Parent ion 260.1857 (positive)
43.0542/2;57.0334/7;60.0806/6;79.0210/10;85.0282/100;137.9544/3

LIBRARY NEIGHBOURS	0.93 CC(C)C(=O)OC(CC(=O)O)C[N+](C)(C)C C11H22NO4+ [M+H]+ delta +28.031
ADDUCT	[M]+
FORMULA	C13H26NO4+
PRECURSOR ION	C13H26NO4+
NP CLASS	Fatty acids > Fatty esters
GROUPS	carboxylic acid; ester; quaternary ammonium
NAME	(R)-3-CARBOXY-2-(HEXANOYLOXY)-N,N,N-TRIMETHYLPROPAN-1-AMINIUM
SMILES	CCCCCC(=O)OC(CC(=O)O)C[N+](C)(C)C
REPORTED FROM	Homo sapiens
INSTRUMENT	Orbitrap ID-X
COLLISION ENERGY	60% (normalized)
